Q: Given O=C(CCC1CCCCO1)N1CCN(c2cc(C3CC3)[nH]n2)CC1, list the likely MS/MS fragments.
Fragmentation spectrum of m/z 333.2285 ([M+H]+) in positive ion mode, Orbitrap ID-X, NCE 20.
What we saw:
95.085:3 123.080:8 141.091:55 193.145:75 333.228:100
